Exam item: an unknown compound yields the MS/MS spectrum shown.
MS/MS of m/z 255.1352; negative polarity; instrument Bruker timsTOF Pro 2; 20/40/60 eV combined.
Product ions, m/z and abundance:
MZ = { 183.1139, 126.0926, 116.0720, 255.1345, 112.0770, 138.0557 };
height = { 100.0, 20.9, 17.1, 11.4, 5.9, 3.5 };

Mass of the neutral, [M-H]- basis: 255.1352 + 1.0073 = 256.1425 Da
The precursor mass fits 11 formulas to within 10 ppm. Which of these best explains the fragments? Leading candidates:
C12H20N2O4 +0.7 ppm, 100%
C7H21ClN6O2 +4.0 ppm, 82%
C10H17FN6O -9.0 ppm, 18%
The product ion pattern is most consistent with C12H20N2O4 (mass error +0.7 ppm, RDBE 4).
Observed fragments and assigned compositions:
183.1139 C9H15N2O2-, loss of C3H4O2
138.0557 C7H8NO2-, loss of C5H11NO2
126.0926 C7H12NO-, loss of C5H7NO3
116.0720 C5H10NO2-, loss of C7H9NO2
112.0770 C6H10NO-, loss of C6H9NO3
Final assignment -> 3-[N-ethyl-1-(1-methyl-2-oxopiperidin-4-yl)formamido]propanoic acid, C12H20N2O4, N(CC)(CCC(=O)O)C(=O)C1CCN(C)C(=O)C1
